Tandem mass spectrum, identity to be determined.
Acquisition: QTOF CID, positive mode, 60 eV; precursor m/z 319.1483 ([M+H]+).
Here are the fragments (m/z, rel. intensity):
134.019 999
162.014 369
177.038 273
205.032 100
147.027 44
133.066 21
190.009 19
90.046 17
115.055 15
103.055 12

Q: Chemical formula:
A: C17H22N2O2S
Q: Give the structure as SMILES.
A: COc1ccc2sc(C(=O)N3CCC(CN)CC3)c(C)c2c1
